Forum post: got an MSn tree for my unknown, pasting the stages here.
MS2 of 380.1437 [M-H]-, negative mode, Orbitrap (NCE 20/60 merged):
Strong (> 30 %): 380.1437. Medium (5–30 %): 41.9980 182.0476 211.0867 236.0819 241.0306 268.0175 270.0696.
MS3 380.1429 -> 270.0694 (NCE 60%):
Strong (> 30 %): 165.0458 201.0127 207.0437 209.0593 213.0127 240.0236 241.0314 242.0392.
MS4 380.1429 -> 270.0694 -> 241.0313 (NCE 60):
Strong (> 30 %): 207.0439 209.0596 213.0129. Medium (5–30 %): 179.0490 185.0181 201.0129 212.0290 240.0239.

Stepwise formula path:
C21H22N3O2S- -(C7H10O)-> C14H12N3OS- -(C2H5)-> C12H7N3OS-
Question: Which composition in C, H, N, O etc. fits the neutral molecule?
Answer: C21H23N3O2S
Question: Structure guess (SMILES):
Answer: c1cc(NC(=O)C2CCCCC2)cc2c1N(CC)C(=O)c1cccnc1S2
Question: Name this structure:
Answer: N-(6-ETHYL-5-OXO-5,6-DIHYDROPYRIDO[2,3-B][1,5]BENZOTHIAZEPIN-9-YL)CYCLOHEXANECARBOXAMIDE
